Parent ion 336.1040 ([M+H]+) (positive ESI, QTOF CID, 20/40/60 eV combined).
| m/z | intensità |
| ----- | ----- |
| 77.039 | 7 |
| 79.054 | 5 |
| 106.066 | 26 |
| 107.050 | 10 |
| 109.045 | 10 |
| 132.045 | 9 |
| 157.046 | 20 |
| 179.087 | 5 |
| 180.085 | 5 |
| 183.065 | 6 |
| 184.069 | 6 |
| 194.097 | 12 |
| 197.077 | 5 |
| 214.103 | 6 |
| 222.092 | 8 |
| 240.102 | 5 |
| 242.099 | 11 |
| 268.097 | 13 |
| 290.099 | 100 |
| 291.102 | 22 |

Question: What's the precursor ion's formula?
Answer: C17H16F2NO4+
Question: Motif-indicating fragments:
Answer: 77.039 = phenyl
Question: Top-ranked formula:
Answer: C17H15F2NO4
Question: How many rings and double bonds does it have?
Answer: 10
Question: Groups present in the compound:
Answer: carboxylic acid, amide, benzene ring
Question: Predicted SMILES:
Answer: O=C(O)Cc1cccc(NC(=O)Cc2cccc(OC(F)F)c2)c1
